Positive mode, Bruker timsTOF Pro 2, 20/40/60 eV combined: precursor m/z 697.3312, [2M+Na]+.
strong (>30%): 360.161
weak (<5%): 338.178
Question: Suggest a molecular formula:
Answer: C18H27NO3S
Question: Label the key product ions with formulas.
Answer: 360.161 C18H27NNaO3S+
